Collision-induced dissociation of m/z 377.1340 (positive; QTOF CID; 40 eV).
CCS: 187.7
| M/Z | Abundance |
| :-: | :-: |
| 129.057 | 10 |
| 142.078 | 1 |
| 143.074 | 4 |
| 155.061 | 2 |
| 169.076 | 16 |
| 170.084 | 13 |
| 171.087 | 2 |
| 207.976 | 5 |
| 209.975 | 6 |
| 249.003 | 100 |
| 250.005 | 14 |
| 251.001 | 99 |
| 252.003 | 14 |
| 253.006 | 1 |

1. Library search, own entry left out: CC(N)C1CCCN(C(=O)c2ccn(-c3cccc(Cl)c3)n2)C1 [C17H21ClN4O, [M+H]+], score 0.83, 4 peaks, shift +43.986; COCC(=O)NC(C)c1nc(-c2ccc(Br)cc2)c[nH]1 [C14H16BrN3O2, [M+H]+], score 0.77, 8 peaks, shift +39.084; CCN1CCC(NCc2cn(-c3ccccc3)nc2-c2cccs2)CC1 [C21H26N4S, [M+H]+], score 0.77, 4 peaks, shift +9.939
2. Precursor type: [M+H]+
3. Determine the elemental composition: C18H25BrN4
4. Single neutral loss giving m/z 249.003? C7H16N2
5. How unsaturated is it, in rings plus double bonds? 8
6. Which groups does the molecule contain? secondary amine; tertiary amine; benzene ring; piperidine; pyrazole; aryl bromide
7. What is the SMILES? Cc1nn(-c2ccc(Br)cc2)cc1CN1CCCC(CNC)C1
